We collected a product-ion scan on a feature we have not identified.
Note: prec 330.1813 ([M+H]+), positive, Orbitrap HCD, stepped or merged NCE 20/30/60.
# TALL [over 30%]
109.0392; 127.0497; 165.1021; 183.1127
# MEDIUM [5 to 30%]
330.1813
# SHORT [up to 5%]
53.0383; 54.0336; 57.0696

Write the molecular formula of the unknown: C18H23N3O3
Suggested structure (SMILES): n1c(C(=O)N2CCOc3ccc(OC)cc32)cc(C)n1C(C)CC
